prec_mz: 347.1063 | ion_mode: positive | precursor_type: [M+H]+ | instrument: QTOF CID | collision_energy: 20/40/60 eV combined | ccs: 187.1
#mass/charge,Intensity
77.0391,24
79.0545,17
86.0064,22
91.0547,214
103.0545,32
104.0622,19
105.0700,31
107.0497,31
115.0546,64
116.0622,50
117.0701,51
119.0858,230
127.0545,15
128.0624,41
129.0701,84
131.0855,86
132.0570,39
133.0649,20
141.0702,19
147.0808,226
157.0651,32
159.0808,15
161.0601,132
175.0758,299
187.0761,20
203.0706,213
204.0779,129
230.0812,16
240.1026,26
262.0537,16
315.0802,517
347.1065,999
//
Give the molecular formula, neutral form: C17H18N2O4S
Structure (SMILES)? COCCc1nsc(Oc2ccc3c(C(C)C)cc(=O)oc3c2)n1
